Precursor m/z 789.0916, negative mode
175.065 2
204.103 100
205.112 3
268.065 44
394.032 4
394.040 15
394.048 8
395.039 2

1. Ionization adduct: [2M-H]-
2. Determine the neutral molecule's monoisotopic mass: 395.0497
3. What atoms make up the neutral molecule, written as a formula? C17H17NO6S2
4. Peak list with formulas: 268.065 C12H14NO4S-, 204.103 C12H14NO2-
5. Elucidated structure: CCOC(=O)c1ccc2c(c1)CCCN2S(=O)(=O)c1cc(C(=O)O)cs1
6. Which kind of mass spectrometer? Bruker timsTOF Pro 2
7. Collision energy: 40 eV
8. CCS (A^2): 255.4
